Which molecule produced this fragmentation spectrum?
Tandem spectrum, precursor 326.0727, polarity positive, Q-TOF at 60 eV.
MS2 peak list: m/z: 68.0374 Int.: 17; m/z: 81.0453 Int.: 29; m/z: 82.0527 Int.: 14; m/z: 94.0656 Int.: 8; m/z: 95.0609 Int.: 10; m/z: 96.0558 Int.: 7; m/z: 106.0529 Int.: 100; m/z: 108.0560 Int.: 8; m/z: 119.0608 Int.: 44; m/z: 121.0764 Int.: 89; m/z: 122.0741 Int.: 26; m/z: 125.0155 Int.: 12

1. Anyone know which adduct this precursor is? [M+H]+
2. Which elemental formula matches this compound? C14H16ClN3O2S
3. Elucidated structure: Cc1cccc(Cl)c1S(=O)(=O)NC1CC(C)n2ccnc21
